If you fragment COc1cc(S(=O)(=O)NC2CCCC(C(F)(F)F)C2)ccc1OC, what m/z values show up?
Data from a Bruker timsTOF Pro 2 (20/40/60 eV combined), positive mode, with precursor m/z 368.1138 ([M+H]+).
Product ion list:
(77.039; 316) "C6H5+",(94.042; 165) "C6H6O+",(122.036; 145) "C7H6O2+",(137.060; 999),
(153.055; 312),(201.022; 942) "C8H9O4S+",(218.049; 210) "C8H12NO4S+"
CCS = 178.6
